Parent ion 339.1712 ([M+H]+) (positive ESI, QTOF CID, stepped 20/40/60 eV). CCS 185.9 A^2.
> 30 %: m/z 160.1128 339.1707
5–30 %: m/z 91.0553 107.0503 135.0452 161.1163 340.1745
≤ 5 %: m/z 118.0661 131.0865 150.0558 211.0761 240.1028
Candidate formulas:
C17H29ClF2S (-2.2 ppm), C20H22N2O3 (+2.6 ppm), C10H20F6N6 (-4.3 ppm), C16H26F3O2P (+4.9 ppm); 45 CHNOPSFCl formulas within 10 ppm
Candidate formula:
C20H22N2O3
Diagnostic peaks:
91.0553 = benzyl/tropylium
Which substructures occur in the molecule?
carboxylic acid; amide; tertiary amine; benzene ring; pyrrolidine
Assigned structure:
O=C(O)c1ccc(CNC(=O)C(c2ccccc2)N2CCCC2)cc1
